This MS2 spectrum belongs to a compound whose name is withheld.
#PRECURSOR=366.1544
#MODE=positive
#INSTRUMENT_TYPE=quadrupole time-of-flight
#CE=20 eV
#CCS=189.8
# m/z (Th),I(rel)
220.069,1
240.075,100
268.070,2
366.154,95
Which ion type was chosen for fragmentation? [M+H]+
Empirical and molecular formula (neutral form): C17H18F3N5O
2D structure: CCCCc1noc(CNc2cnn(-c3cccc(C(F)(F)F)c3)c2)n1
What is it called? N-[(3-butyl-1,2,4-oxadiazol-5-yl)methyl]-1-[3-(trifluoromethyl)phenyl]-1H-pyrazol-4-amine
